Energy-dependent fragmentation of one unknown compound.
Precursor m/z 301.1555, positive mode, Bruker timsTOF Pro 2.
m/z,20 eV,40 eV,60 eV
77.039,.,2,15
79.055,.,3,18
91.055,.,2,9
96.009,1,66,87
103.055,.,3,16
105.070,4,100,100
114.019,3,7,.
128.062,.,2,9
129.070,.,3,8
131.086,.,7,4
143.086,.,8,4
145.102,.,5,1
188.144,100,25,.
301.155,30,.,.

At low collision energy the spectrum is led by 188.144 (C13H18N+); at high energy, 105.070 (C8H9+) takes over.
Identify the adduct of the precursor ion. [M+H]+
Key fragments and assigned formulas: 188.144 C13H18N+; 105.070 C8H9+; 103.055 C8H7+; 96.009 C4H2NO2+; 79.055 C6H7+; 77.039 C6H5+
What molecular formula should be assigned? C17H20N2O3
Connectivity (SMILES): Cc1ccc(C2CCCCN2Cc2nc(C(=O)O)co2)cc1
